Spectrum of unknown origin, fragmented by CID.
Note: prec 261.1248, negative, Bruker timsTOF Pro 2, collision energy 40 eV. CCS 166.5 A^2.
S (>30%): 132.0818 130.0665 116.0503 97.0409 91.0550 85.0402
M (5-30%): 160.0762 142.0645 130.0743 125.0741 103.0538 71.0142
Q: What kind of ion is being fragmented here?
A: [M-H]-
Q: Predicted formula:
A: C14H18N2O3
Q: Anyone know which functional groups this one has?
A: carboxylic acid; lactam; tertiary amine; benzene ring; piperazine
Q: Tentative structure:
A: Cc1ccccc1C1C(=O)NCCN1CCC(=O)O
